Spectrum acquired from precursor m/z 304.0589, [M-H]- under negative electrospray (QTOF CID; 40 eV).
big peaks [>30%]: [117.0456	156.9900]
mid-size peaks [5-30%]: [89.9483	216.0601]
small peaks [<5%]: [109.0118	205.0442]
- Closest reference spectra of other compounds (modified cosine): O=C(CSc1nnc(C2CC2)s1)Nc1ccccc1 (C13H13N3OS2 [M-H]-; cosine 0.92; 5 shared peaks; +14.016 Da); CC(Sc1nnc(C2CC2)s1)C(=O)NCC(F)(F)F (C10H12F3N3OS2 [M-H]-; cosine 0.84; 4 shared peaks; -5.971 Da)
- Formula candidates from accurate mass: C14H15N3OS2 (+1.7 ppm), C12H17FNO3PS (+3.6 ppm), C9H21FNO3PS2 (-7.5 ppm); 61 CHNOPSFCl formulas within 10 ppm
- What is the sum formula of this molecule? C14H15N3OS2
- Which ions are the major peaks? 156.9900 C5H5N2S2-
- Which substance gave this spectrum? 2-[(5-cyclopropyl-1,3,4-thiadiazol-2-yl)sulfanyl]-N-phenylpropanamide
- Canonical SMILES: CC(Sc1nnc(C2CC2)s1)C(=O)Nc1ccccc1
